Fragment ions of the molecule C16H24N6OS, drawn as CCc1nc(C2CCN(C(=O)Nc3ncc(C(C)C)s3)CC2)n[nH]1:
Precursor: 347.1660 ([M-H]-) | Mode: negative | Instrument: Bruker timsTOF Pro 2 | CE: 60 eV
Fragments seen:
Strong	164.107, 179.130
Medium	122.072, 135.081, 149.083, 177.115
Weak	148.088
